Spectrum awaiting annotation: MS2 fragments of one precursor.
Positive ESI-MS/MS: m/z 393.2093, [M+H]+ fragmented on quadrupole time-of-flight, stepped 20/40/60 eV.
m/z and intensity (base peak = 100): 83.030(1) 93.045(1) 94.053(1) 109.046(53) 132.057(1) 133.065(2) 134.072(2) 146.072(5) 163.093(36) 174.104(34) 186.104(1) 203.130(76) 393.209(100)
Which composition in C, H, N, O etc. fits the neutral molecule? C23H25FN4O. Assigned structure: O=C(N1CCCC(c2nnc3ccccn23)C1)C1(c2ccc(F)cc2)CCCC1.
